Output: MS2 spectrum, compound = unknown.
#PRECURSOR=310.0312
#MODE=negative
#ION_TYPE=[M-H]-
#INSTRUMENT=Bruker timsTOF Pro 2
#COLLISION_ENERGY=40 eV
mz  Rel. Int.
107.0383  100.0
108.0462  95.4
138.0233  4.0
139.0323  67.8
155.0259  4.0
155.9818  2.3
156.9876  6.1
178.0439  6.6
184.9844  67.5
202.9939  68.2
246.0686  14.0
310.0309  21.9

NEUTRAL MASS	311.0383
FORMULA	C14H14ClNO3S
SMILES	Cc1cc(S(=O)(=O)Nc2cccc(O)c2)c(C)cc1Cl
